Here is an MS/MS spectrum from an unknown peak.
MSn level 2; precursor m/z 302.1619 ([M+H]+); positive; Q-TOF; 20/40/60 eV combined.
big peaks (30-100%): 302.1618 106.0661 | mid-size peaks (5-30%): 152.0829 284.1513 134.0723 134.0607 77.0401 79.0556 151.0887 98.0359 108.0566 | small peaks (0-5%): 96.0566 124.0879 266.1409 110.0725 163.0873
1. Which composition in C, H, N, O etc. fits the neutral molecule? C15H19N5O2
2. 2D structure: Cc1ccc(C(=O)NCC2CCC(c3ncn[nH]3)O2)nc1C
